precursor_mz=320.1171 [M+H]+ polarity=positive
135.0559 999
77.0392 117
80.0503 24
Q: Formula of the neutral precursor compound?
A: C16H18ClN3O2
Q: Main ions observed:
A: 135.0559 C7H7N2O+; 77.0392 C6H5+
Q: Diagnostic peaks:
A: 77.0392 = phenyl
Q: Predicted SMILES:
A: n1[nH]c2c(c1C(=O)NCC(OC)c1cccc(Cl)c1)CCC2
Q: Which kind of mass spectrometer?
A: Bruker timsTOF Pro 2
Q: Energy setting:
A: 60 eV
Q: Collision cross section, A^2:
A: 176.3
